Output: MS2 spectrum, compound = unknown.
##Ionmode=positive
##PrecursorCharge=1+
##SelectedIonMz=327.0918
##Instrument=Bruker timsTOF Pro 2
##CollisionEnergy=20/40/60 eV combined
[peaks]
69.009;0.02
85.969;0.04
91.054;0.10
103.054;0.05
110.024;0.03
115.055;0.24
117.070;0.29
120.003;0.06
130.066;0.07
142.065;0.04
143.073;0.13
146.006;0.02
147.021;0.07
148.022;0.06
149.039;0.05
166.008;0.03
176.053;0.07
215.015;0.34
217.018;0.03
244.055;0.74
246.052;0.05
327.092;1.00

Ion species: [M+H]+. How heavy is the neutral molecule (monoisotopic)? 326.0837. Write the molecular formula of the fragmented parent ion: C16H15N4O2S+. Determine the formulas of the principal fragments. 244.055 C12H10N3OS+, 117.070 C9H9+, 115.055 C9H7+, 103.054 C8H7+, 91.054 C7H7+. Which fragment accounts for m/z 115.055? C9H7+. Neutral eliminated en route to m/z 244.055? C4H5NO. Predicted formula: C16H14N4O2S. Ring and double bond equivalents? 12. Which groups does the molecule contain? amide; benzene ring. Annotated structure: Cc1cc(C(=O)Nc2nnc(C3(c4ccccc4)CC3)s2)no1. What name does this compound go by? 5-methyl-N-[5-(1-phenylcyclopropyl)-1,3,4-thiadiazol-2-yl]-1,2-oxazole-3-carboxamide.
